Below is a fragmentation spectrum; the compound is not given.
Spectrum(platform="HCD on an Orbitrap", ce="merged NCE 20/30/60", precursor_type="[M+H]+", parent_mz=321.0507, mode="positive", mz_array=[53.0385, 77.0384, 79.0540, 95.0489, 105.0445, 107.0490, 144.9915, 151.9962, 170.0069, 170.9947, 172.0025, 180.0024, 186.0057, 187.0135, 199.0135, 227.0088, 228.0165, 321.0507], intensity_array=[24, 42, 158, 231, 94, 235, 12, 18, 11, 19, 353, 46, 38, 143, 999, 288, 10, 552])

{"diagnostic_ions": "77.0384 = phenyl", "formula": "C15H10F2N2O2S", "rdbe": "11", "smiles": "O=C(COc1ccccc1)Nc1nc2c(F)cc(F)cc2s1"}
